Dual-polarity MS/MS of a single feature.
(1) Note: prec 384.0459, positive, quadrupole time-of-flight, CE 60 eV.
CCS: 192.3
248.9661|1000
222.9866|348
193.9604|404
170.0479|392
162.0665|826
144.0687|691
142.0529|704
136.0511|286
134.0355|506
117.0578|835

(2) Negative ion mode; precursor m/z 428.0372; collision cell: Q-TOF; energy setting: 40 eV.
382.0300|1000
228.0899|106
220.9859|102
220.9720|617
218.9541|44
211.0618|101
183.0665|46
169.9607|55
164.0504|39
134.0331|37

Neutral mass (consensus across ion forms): 383.0386 from 384.0459 as [M+H]+; 383.0390 from 428.0372 as [M+HCOO]-
Composition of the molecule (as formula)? C17H14BrN5O. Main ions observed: from the [M+HCOO]- precursor, 382.0300 C17H13BrN5O-; 228.0899 C11H10N5O-; 220.9720 C9H6BrN2-; 211.0618 C11H7N4O-. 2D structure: O=C(Nc1cnc(C2CC2)nc1)c1cn(-c2ccc(Br)cc2)cn1. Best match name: 1-(4-bromophenyl)-N-(2-cyclopropylpyrimidin-5-yl)-1H-imidazole-4-carboxamide.
